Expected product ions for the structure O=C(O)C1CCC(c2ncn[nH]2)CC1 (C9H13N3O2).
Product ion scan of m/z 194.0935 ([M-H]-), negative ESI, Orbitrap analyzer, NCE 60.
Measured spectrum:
41.0141 199
81.0329 488
82.0407 187
94.0407 242
107.0487 588
120.0565 198
148.0879 307
150.1035 999
